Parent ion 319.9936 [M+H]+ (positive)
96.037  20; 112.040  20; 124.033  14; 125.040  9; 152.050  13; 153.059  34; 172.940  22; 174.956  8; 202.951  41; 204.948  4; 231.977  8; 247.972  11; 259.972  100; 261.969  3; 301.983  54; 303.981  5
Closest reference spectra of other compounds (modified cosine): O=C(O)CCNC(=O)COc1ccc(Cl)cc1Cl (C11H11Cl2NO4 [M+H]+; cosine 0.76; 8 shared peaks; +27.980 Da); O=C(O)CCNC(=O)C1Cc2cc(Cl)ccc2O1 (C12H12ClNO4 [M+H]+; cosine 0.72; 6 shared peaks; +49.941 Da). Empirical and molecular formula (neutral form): C11H11BrFNO4. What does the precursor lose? H2O (water) to 301.983; C2H4O2 (acetic acid) to 259.972. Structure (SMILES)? O=C(O)CCNC(=O)COc1ccc(F)cc1Br. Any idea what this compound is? 3-[2-(2-bromo-4-fluorophenoxy)acetamido]propanoic acid. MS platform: Bruker timsTOF Pro 2. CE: stepped 20/40/60 eV. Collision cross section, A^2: 159.2.
